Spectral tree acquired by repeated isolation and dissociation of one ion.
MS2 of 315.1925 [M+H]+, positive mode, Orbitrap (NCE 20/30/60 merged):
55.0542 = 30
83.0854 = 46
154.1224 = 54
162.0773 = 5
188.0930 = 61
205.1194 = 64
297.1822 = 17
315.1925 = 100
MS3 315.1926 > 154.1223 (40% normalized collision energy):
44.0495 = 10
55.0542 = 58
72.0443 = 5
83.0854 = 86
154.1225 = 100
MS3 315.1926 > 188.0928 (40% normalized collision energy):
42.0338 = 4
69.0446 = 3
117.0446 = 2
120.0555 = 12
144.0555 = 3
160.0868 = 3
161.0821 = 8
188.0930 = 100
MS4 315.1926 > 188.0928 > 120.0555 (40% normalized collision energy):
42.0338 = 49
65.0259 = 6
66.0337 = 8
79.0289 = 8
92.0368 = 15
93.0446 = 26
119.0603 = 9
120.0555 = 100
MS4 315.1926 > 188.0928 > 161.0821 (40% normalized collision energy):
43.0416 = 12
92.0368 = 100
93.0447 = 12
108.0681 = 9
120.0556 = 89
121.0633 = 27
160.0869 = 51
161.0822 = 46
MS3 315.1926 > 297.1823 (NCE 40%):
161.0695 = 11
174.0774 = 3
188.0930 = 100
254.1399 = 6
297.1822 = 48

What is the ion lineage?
C16H23N6O+ -(C7H7N5)-> C9H16NO+
C16H23N6O+ -(C7H13NO)-> C9H10N5+ -(C3H4N2)-> C6H6N3+
C16H23N6O+ -(C7H13NO)-> C9H10N5+ -(CHN)-> C8H9N4+
C16H23N6O+ -(H2O)-> C16H21N6+
{"formula": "C16H22N6O", "smiles": "O=C(NCCNc1ccc(-n2cccn2)nn1)C1CCCCC1"}
